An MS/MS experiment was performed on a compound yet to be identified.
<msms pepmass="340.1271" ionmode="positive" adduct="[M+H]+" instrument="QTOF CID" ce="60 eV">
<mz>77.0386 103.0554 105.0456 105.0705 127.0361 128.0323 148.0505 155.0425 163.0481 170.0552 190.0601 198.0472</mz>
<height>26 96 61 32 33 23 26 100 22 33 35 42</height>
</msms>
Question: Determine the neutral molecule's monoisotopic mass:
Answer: 339.1195
Question: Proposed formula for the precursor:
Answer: C16H17F3N3O2+
Question: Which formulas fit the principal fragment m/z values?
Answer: 198.0472 C8H6F2N3O+, 190.0601 C9H8N3O2+, 163.0481 C6H6F3N2+, 148.0505 C7H6N3O+, 77.0386 C6H5+
Question: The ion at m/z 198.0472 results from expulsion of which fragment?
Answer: C8H11FO
Question: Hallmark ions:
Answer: 77.0386 = phenyl
Question: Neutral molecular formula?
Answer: C16H16F3N3O2
Question: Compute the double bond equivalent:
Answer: 9
Question: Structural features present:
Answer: amide; alcohol; benzene ring; pyrazole; trifluoromethyl
Question: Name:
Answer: (2S)-2-hydroxy-3-phenyl-1-[3-(trifluoromethyl)-1H,4H,5H,6H,7H-pyrazolo[4,3-c]pyridin-5-yl]propan-1-one
Question: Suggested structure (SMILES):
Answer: O=C(C(O)Cc1ccccc1)N1CCc2[nH]nc(C(F)(F)F)c2C1
